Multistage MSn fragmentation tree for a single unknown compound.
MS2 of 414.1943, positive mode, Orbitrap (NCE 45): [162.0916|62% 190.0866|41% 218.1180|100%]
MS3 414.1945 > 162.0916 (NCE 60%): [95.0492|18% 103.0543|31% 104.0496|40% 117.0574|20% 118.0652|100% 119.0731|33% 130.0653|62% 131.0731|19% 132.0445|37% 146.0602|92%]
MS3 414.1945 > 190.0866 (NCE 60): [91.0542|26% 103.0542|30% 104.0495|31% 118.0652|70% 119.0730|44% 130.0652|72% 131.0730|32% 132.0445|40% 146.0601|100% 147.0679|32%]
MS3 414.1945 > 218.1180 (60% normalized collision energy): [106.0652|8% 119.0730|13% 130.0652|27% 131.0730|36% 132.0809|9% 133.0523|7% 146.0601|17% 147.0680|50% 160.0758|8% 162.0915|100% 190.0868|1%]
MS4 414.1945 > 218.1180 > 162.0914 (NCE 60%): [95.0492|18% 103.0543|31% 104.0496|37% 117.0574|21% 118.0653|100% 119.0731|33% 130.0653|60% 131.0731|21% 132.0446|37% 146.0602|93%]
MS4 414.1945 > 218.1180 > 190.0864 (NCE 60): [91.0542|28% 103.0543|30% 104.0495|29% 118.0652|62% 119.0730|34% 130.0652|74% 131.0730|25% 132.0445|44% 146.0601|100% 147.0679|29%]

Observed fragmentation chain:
C23H29ClN3O2+ -(C13H17ClN2O)-> C10H12NO+
C23H29ClN3O2+ -(C12H17ClN2)-> C11H12NO2+
C23H29ClN3O2+ -(C10H13ClN2)-> C13H16NO2+ -(C3H4O)-> C10H12NO+
C23H29ClN3O2+ -(C10H13ClN2)-> C13H16NO2+ -(C2H4)-> C11H12NO2+
Adduct	[M+H]+
Formula	C23H28ClN3O2
Smiles	c1(OC)cccc2c1CCC(=O)N2CCCN1CCN(c2cccc(Cl)c2)CC1
